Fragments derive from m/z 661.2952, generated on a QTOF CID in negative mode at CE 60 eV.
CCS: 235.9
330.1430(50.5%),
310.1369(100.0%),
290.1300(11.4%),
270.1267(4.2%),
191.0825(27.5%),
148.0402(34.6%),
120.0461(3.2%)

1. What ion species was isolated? [2M-H]-
2. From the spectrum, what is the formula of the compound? C15H20F3N3O2
3. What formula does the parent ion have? C30H39F6N6O4-
4. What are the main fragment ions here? 330.1430 C15H19F3N3O2-, 310.1369 C15H18F2N3O2-, 191.0825 C10H11N2O2-, 148.0402 C8H6NO2-
5. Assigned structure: C(=O)(NCc1cccc(O)c1)N1CCCN(CC(F)(F)F)CC1
